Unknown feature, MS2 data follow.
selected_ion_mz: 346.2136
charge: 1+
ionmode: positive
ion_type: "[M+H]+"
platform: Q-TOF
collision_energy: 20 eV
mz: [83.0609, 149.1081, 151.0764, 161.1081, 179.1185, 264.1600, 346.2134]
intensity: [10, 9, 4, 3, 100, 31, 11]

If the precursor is [M+H]+, then M = 346.2136 - 1.0073 = 345.2063 Da.
10 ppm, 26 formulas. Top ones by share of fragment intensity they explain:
C12H27N9OS +1.1 ppm, 100%
C19H27N3O3 +3.1 ppm, 100%
C14H28ClN7O +5.6 ppm, 98%
C13H28N7O2P +6.1 ppm, 100%
C12H24FN9O2 +7.6 ppm, 100%
Equal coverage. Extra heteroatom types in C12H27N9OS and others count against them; C19H27N3O3 stands (+3.1 ppm, RDBE 8).
Subformula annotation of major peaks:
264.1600 C15H22NO3+, loss of C4H6N2
179.1185 C10H15N2O+, loss of C9H13NO2
161.1081 C10H13N2+, loss of C9H15NO3
151.0764 C9H11O2+, loss of C10H17N3O
149.1081 C9H13N2+, loss of C10H15NO3
83.0609 C4H7N2+, loss of C15H21NO3
Cleaved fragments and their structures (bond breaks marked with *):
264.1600 *C(NCc1cc(OC)cc(OC)c1)C1CCOCC1
179.1185 *C(c1nccn1C)C1CCOCC1
151.0764 *Cc1cc(OC)cc(OC)c1
83.0609 *c1nccn1C
These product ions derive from COc1cc(CNC(c2nccn2C)C2CCOCC2)cc(OC)c1, molecular formula C19H27N3O3.
Similar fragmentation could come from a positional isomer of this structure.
